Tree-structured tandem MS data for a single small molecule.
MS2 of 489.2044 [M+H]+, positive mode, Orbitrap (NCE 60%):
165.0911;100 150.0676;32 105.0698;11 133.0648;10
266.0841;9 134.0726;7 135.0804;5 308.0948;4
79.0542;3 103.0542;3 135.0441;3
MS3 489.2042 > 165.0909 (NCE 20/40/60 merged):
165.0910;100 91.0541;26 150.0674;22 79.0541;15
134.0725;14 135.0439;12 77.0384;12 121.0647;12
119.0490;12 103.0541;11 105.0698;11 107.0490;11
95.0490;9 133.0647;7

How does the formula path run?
C26H26FN6O3+ -(C16H13FN6O)-> C10H13O2+
1. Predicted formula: C26H25FN6O3
2. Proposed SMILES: c1cc(OC)c(OC)cc1C(C)NC(=O)CCc1nnc2c3cc(-c4ccc(F)cc4)nn3ccn12
